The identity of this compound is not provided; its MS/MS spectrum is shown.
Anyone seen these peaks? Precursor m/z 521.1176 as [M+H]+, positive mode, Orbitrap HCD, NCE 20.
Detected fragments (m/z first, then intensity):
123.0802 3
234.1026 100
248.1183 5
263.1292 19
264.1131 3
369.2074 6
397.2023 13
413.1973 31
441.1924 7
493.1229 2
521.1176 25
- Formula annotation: C26H25BrN4O3
- Detected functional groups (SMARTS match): carboxylic acid, ketone, aniline nitrogen, benzene ring, pyridine
- Which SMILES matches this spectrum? O=C(O)C(Cc1ccc(Nc2nccc3ccncc23)cc1)NC1=C(Br)C(=O)C12CCCCC2
- Identity: Zaurategrast
